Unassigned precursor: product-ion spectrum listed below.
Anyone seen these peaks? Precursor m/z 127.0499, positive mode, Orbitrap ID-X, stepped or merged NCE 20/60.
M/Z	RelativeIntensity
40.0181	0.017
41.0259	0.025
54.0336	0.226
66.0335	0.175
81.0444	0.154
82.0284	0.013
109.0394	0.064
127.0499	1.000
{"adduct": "[M+H]+", "neutral_losses": "H2O (water) to 109.0394, CH2O2 (formic acid (or H2O + CO)) to 81.0444", "formula": "C5H6N2O2", "groups": "carboxylic acid; imidazole", "smiles": "Cc1ncc(C(=O)O)[nH]1", "name": "2-Methyl-1H-imidazole-4-carboxylic acid"}
